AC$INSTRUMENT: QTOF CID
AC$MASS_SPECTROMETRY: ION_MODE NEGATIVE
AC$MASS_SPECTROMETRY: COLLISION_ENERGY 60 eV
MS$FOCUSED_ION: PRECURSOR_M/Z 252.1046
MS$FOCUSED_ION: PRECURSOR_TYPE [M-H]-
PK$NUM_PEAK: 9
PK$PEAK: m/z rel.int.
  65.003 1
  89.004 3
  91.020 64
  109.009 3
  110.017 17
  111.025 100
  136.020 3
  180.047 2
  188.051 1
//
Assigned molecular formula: C13H16FNO3
Any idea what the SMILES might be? CCOC1CC(NC(=O)c2ccc(F)cc2O)C1
